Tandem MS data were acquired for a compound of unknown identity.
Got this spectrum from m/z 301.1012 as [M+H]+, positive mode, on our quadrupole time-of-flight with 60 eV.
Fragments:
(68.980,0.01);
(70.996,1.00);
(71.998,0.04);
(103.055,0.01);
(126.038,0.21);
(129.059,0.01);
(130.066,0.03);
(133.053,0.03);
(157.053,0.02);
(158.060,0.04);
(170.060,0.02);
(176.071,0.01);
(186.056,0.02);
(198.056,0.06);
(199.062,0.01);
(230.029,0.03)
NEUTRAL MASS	300.0932
PRECURSOR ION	C16H17N2O2S+
FRAGMENTS	158.060 C10H8NO+; 130.066 C9H8N+; 126.038 C6H8NS+
FORMULA	C16H16N2O2S
RDBE	10
GROUPS	methoxy, benzene ring, pyridine, thiazole
SMILES	CCc1nc(COc2ccnc3cc(OC)ccc23)cs1
